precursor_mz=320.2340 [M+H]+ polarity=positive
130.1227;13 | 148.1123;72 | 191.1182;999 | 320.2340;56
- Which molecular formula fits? C18H29N3O2
- Identify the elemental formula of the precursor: C18H30N3O2+
- MS2 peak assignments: 191.1182 C11H15N2O+; 148.1123 C10H14N+
- Which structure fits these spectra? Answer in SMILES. CCC1(C)CN(C(=O)NC(c2ncccc2C)C(C)C)CCO1
- Which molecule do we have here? 2-ethyl-2-methyl-N-[2-methyl-1-(3-methylpyridin-2-yl)propyl]morpholine-4-carboxamide
- MS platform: Bruker timsTOF Pro 2
- Energy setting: 20 eV
- Collision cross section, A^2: 180.3
